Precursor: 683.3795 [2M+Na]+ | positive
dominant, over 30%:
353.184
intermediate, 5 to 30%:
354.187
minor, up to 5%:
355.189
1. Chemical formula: C19H26N2O3
2. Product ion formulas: 353.184 C19H26N2NaO3+
3. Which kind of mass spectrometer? Bruker timsTOF Pro 2
4. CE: 40 eV
5. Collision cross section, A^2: 276.4
